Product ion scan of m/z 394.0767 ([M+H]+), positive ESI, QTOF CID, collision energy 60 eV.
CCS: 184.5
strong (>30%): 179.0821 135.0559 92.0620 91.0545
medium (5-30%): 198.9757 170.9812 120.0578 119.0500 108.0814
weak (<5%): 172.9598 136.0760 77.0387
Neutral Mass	393.0688
Precursor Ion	C17H21BrN3O3+
Fragments	198.9757 C8H8BrO+, 179.0821 C9H11N2O2+, 170.9812 C7H8Br+, 135.0559 C7H7N2O+, 120.0578 C6H6N3+, 119.0500 C8H7O+, 92.0620 C7H8+, 91.0545 C7H7+
Formula	C17H20BrN3O3
Rdbe	9
Groups	amide, furan, pyrazole, aryl bromide
Smiles	CC1Cc2c(C(=O)N3CCCc4oc(Br)cc4C3)n[nH]c2C(C)O1
